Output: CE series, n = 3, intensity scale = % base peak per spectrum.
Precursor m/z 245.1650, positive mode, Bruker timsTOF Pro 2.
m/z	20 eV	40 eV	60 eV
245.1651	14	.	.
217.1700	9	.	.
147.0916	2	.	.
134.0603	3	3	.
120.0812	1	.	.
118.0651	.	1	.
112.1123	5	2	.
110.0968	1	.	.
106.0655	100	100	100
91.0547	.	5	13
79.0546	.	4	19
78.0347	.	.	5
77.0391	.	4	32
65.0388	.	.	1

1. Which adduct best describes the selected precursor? [M+H]+
2. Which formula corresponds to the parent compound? C15H20N2O
3. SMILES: O=C1CN(CCCC2CC2)Cc2ccccc2N1
